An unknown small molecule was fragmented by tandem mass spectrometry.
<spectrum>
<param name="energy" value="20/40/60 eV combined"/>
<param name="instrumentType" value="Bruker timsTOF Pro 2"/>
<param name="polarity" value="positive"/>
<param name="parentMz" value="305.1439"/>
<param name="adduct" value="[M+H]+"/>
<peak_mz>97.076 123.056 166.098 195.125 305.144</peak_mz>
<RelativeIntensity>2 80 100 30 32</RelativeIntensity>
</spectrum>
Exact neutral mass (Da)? 304.1358
Elemental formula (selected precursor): C15H21N4OS+
Fragment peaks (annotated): 195.125 C9H15N4O+; 166.098 C8H12N3O+; 123.056 C6H7N2O+
Which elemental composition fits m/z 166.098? C8H12N3O+
Seeing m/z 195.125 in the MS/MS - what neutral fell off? C6H6S
Which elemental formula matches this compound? C15H20N4OS
How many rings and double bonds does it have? 8
List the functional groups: amide, tertiary amine, thiophene, pyrazole
Please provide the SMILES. Cc1cc(C(=O)NCCN2CCc3sccc3C2)n(C)n1
So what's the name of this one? 1,3-dimethyl-N-(2-{4H,5H,6H,7H-thieno[3,2-c]pyridin-5-yl}ethyl)-1H-pyrazole-5-carboxamide
